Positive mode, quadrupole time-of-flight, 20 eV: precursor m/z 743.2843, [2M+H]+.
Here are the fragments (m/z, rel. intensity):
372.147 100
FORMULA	C21H17N5O2
FRAGMENTS	372.147 C21H18N5O2+
